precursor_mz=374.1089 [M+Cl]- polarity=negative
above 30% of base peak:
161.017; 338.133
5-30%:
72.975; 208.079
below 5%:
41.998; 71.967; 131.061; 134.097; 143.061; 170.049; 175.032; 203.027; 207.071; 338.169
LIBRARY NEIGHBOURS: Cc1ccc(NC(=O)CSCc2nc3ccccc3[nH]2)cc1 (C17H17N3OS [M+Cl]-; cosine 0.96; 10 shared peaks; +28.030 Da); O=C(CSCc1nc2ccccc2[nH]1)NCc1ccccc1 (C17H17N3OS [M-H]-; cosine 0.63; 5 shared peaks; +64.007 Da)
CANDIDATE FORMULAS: C11H25N5O3S2 (-1.1 ppm), C17H23FNO3P (-1.4 ppm), C21H22ClNO (+1.5 ppm), C19H21N3OS (-3.1 ppm), C9H16F3N9O2 (+4.7 ppm); 27 CHNOPSFCl formulas within 5 ppm
FORMULA: C19H21N3OS
FRAGMENTS: 338.133 C19H20N3OS-; 208.079 C11H14NOS-; 134.097 C9H12N-; 131.061 C8H7N2-; 72.975 C2HOS-
GROUPS: amide, thioether, benzene ring, imidazole
SMILES: Cc1cc(C)c(NC(=O)CSCc2nc3ccccc3[nH]2)c(C)c1
INSTRUMENT: Orbitrap ID-X
COLLISION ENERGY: merged NCE 15/20/60
